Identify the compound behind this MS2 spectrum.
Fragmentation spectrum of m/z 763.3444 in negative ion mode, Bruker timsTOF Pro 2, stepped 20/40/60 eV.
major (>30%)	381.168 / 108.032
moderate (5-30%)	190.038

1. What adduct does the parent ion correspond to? [2M-H]-
2. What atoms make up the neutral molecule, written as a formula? C19H22N6O3
3. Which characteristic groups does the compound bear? amide; methoxy; benzene ring; piperidine
4. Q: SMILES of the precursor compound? O=C(CCc1nc(-c2nnc[nH]2)no1)N1CCC(c2cccc(OC)c2)CC1
